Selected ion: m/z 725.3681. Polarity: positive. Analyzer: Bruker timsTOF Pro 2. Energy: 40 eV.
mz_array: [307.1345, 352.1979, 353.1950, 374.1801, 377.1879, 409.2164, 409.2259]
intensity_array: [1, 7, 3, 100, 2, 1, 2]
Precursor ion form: [2M+Na]+
What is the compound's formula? C16H25N5O4
MS2 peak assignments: 374.1801 C16H25N5NaO4+
